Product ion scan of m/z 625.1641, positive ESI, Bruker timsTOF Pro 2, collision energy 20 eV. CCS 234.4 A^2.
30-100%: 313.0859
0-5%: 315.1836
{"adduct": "[2M+H]+", "formula": "C13H16N2O5S", "precursor_ion": "C26H33N4O10S2+"}
